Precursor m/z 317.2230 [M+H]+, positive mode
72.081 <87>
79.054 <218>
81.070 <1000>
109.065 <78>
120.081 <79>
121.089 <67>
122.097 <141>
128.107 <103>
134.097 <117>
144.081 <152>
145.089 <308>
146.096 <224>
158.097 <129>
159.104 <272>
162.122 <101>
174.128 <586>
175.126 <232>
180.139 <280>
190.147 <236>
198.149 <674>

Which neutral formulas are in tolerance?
C19H28N2O2 (+2.0 ppm), C14H28F4N2O (+6.2 ppm), C12H25FN8O (+6.9 ppm); 12 CHNOPSFCl formulas within 10 ppm
Composition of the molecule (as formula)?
C19H28N2O2
Main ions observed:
198.149 C11H20NO2+; 174.128 C12H16N+; 81.070 C6H9+
SMILES:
CCC1CN(C)c2ccccc2CN1C(=O)C1CCC(O)CC1
Name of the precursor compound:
4-(3-ethyl-1-methyl-2,3,4,5-tetrahydro-1H-1,4-benzodiazepine-4-carbonyl)cyclohexan-1-ol
Which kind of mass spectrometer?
Bruker timsTOF Pro 2
Collision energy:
40 eV
Collision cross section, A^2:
175.7
